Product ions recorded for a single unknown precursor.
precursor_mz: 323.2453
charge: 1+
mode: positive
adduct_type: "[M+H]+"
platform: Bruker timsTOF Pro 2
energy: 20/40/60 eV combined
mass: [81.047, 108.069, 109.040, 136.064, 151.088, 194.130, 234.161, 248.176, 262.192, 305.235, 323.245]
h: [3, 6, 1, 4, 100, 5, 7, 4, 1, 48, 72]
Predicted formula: C17H30N4O2
Molecular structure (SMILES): CC(C)c1cc(C(=O)N2CCN(CC(C)(C)O)CC2C)n(C)n1
